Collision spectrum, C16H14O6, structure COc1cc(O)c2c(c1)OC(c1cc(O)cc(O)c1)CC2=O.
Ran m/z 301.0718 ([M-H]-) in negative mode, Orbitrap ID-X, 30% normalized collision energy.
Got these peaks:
**intense [>30%]** 165.0191, 135.0449
**faint [<5%]** 301.0718, 109.0292
